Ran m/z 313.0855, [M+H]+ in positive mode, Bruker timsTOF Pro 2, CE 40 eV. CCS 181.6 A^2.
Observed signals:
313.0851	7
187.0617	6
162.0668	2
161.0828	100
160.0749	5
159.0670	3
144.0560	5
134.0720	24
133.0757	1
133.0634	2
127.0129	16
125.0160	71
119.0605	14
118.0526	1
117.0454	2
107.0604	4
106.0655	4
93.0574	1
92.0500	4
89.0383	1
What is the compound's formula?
C16H13ClN4O
Structure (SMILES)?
O=C(Cc1cccc(Cl)c1)Nc1cccc(-c2nnc[nH]2)c1
